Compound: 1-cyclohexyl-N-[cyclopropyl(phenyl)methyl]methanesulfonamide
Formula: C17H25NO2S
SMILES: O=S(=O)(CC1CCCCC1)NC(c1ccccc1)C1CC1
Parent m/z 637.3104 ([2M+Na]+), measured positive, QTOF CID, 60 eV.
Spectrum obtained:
**strong (30-100%)** 131.087, 330.150
**medium (5-30%)** 91.055, 200.071
**weak (0-5%)** 116.063, 129.075
CCS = 253.8
